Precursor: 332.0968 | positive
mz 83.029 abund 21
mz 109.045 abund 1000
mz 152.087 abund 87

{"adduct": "[M+H]+", "neutral_mass": "331.0888", "candidate_formulas": "C17H15ClFN3O (+2.3 ppm), C16H20Cl2FNO (-3.2 ppm), C9H19ClFN5O3S (+4.3 ppm), C14H15F2NO6 (+8.4 ppm); 65 CHNOPSFCl formulas within 10 ppm", "formula": "C17H15ClFN3O", "precursor_ion": "C17H16ClFN3O+", "fragments": "152.087 C9H11FN+; 109.045 C7H6F+", "diagnostic_ions": "109.045 = fluorobenzyl", "smiles": "c1cc(Cl)ccc1-c1nnc(CN(C)Cc2ccc(F)cc2)o1", "instrument": "Bruker timsTOF Pro 2", "collision_energy": "40 eV", "ccs": "182.6"}
